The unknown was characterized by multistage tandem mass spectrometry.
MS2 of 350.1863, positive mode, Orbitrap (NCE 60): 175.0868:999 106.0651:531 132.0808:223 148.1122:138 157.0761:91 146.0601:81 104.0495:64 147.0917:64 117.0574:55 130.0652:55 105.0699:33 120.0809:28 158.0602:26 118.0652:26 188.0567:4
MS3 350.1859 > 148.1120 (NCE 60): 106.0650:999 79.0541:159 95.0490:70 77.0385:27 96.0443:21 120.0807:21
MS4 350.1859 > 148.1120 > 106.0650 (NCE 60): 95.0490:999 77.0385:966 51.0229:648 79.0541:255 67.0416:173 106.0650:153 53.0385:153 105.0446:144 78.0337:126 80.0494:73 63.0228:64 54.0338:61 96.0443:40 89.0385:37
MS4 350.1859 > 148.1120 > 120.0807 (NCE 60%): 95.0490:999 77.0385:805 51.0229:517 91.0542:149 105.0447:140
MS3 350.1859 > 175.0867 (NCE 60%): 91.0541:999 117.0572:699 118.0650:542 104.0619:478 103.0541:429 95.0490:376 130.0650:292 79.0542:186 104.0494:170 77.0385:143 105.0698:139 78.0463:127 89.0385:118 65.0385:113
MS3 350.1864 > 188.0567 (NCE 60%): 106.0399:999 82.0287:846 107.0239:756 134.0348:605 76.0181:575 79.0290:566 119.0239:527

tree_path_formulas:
C21H24N3O2+ -(C11H10N2O2)-> C10H14N+ -(C3H6)-> C7H8N+
C21H24N3O2+ -(C11H10N2O2)-> C10H14N+ -(C2H4)-> C8H10N+
C21H24N3O2+ -(C11H13NO)-> C10H11N2O+
C21H24N3O2+ -(C11H16N)-> C10H8N2O2+
- Identify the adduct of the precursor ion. [M+H]+
- Neutral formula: C21H23N3O2
- Structure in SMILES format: C(Nc1ccc2c(c1)C(=O)NCC2)C(=O)N1c2ccccc2CCC1C
